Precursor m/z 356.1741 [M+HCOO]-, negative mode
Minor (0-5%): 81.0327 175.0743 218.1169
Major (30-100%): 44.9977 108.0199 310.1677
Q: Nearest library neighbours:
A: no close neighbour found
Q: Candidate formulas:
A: C14H30FNOS2 (+2.0 ppm), C11H23F2N5O3 (-3.2 ppm), C17H21N5O (+4.1 ppm), C12H27FN3O3P (-4.9 ppm); 10 CHNOPSFCl formulas within 5 ppm
Q: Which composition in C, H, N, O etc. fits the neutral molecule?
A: C17H21N5O
Q: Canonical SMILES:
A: NC1CC2CC(C(=O)Nc3cnn(Cc4cccnc4)c3)CC12
Q: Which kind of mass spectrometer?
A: Orbitrap ID-X
Q: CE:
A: stepped or merged NCE 15/20/60
